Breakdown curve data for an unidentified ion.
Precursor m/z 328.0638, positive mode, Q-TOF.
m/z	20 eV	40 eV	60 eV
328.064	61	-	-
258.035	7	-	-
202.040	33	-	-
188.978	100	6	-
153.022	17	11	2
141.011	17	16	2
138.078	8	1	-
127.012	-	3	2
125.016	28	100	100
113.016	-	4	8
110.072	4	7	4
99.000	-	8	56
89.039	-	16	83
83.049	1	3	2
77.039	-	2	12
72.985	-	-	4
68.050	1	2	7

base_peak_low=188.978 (C7H6ClO2S+); base_peak_high=125.016 (C7H6Cl+)
Ion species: [M+H]+
What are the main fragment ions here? 202.040 C5H8N5O2S+; 188.978 C7H6ClO2S+; 125.016 C7H6Cl+; 89.039 C7H5+; 77.039 C6H5+
Deduce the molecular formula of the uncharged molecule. C12H14ClN5O2S
Write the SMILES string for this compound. Cc1ccc(S(=O)(=O)N2CCC(c3nn[nH]n3)C2)c(Cl)c1
